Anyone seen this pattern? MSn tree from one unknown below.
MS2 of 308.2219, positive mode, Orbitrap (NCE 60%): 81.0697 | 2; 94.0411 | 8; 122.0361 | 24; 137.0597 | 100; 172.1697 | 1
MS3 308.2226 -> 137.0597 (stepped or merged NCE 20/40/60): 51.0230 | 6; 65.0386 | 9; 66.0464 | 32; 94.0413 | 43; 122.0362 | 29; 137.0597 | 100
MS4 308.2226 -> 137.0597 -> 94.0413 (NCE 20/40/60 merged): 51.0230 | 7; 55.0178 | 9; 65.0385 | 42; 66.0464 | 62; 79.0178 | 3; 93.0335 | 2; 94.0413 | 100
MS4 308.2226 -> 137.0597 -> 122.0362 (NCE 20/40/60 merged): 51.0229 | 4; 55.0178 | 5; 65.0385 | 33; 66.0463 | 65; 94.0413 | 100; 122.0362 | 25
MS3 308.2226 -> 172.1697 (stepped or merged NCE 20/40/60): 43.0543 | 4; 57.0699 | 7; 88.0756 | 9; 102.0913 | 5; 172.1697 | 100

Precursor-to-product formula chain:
C18H30NO3+ -(C10H21NO)-> C8H9O2+ -(C2H3O)-> C6H6O+
C18H30NO3+ -(C10H21NO)-> C8H9O2+ -(CH3)-> C7H6O2+
C18H30NO3+ -(C8H8O2)-> C10H22NO+
1. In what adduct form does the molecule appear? [M+H]+
2. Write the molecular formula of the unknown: C18H29NO3
3. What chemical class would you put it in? Benzenoids > Phenols > Methoxyphenols
4. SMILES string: COc1cc(CNC(=O)CCCCCCC(C)C)ccc1O
5. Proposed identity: Dihydrocapsaicin
